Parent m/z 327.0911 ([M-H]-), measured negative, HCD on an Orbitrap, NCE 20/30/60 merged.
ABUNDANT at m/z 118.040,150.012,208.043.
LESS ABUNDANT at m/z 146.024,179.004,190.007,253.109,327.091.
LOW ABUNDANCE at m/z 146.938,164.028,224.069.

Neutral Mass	328.0994
Formula	C16H16N4O2S
Fragments	208.043 C10H10NO2S-, 150.012 C6H4N3S-, 118.040 C6H4N3-
Smiles	CCOc1ccc(NC(=O)CSc2nnc3ccccn23)cc1
